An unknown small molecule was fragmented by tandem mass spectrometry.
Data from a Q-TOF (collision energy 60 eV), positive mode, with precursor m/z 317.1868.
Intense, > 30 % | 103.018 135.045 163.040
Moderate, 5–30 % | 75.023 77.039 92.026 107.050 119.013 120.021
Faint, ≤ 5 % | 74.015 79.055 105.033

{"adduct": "[M+H]+", "formula": "C18H24N2O3", "smiles": "COC(=O)c1cccc(C(=O)N2CCC(N3CCCC3)CC2)c1"}
